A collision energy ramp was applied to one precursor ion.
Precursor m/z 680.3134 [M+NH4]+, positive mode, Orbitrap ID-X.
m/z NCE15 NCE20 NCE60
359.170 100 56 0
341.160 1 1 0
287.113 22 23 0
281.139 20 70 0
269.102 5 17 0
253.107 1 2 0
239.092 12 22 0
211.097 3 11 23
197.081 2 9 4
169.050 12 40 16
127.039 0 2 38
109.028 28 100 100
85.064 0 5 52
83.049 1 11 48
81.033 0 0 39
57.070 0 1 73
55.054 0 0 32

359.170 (C17H27O8+) rules the low-energy spectrum, and 109.028 (C6H5O2+) rules the high-energy one.
Q: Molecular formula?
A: C30H46O16
Q: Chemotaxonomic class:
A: Lipids and lipid-like molecules > Saccharolipids
Q: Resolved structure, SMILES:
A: CC=C(C)C(=O)OC1C(OC2(COC(=O)CC(C)C)OC(COC(=O)C(C)C)C(OC(C)=O)C2O)OC(COC(C)=O)C(O)C1O
